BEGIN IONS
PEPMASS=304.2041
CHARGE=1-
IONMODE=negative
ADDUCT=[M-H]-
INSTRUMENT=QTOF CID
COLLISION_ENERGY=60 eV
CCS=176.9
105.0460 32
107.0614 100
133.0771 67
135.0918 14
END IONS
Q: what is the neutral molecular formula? C17H27N3O2. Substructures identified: amide; alcohol; pyrimidine. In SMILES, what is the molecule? n1cnc(CC)c(C(=O)NCC2CCCC(CO)C2)c1CC. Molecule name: 4,6-diethyl-N-{[(1S,3R)-3-(hydroxymethyl)cyclohexyl]methyl}pyrimidine-5-carboxamide.
